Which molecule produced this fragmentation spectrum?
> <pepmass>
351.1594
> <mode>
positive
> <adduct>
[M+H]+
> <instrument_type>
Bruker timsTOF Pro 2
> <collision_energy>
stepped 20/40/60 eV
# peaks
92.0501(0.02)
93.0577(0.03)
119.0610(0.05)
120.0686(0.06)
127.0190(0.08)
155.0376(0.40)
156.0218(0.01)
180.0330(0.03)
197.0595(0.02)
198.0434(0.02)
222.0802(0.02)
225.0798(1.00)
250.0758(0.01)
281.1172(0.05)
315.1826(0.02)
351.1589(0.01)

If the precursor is [M+H]+, then M = 351.1594 - 1.0073 = 350.1521 Da.
Against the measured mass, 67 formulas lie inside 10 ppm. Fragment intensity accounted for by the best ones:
C15H22N6O2S -1.1 ppm, 99%
C12H20F2N6O4 +2.0 ppm, 99%
C17H23ClN4O2 +3.3 ppm, 99%
C16H23N4O3P +3.8 ppm, 99%
C17H23ClN4O2 or C15H22N6O2S? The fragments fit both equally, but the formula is C17H23ClN4O2 (+3.3 ppm, RDBE 8).
Which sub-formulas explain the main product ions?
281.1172 C13H18ClN4O+, loss of C4H6O
225.0798 C11H14ClN2O+, loss of C6H10N2O
180.0330 C8H7ClN3+, loss of C9H17NO2
155.0376 C7H8ClN2+, loss of C10H16N2O2
120.0686 C7H8N2+, loss of C10H16ClN2O2
119.0610 C7H7N2+, loss of C10H17ClN2O2
These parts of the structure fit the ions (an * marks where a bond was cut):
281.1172 *Nc1ccc(Cl)c(NCc2noc(C(C)(C)C)n2)c1
225.0798 *CNc1cc(NC(=O)CCC)ccc1Cl
155.0376 *CNc1cc(N*)ccc1Cl
The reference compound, CCCC(=O)Nc1ccc(Cl)c(NCc2noc(C(C)(C)C)n2)c1, has the formula C17H23ClN4O2.
